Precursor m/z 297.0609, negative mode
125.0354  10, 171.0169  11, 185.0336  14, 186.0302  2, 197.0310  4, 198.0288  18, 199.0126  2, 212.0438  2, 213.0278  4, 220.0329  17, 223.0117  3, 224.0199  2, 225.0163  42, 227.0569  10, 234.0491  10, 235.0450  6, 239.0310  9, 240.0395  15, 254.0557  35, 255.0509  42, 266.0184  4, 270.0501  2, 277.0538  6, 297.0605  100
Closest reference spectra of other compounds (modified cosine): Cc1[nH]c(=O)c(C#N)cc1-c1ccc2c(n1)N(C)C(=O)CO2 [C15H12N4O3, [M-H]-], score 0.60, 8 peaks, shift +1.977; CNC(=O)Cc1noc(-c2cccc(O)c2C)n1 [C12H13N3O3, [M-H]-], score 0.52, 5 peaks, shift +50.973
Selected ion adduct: [M-H]-
Formula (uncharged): C12H9F3N4O2
Precursor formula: C12H8F3N4O2-
Main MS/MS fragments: 255.0509 C10H6F3N4O-, 254.0557 C11H7F3N3O-, 240.0395 C10H5F3N3O-, 220.0329 C10H4F2N3O-, 198.0288 C8H3F3N3-
What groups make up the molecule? imide, nitrile, pyridine, piperazine, trifluoromethyl
In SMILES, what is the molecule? CN1C(=O)CN(c2ccc(C(F)(F)F)c(C#N)n2)CC1=O
Compound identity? 6-(4-methyl-3,5-dioxopiperazin-1-yl)-3-(trifluoromethyl)pyridine-2-carbonitrile
MS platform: Bruker timsTOF Pro 2
Energy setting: 20 eV
CCS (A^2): 160.9
